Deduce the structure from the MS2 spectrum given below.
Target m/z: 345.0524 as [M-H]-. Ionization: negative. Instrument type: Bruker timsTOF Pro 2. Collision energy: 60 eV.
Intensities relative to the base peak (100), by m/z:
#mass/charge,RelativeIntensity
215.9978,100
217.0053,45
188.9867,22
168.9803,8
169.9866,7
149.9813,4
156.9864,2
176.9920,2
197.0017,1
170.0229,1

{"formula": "C14H13F3N2O3S", "smiles": "O=C(Nc1nc2c(C(F)(F)F)cccc2s1)C1OCCOC1C"}
